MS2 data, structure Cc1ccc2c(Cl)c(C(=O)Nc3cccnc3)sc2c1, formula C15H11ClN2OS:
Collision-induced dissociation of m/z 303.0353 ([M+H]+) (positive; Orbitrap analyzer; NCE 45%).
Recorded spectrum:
strong (>30%): 208.9822 [C10H6ClOS+] 121.0395 [C6H5N2O+] 96.0442
medium (5-30%): 303.0355 [C15H12ClN2OS+] 267.0588 [C15H11N2OS+]
weak (<5%): 180.9873 [C9H6ClS+] 62.0183
